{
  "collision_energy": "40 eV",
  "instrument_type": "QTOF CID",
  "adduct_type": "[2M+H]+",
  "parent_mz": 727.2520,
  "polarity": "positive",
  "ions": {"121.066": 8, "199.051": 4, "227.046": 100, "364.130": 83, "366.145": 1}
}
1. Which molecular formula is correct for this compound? C20H17N3O4
2. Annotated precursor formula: C40H35N6O8+
3. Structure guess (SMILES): COc1cccc(CNC(=O)Cn2cnc3c(oc4ccccc43)c2=O)c1
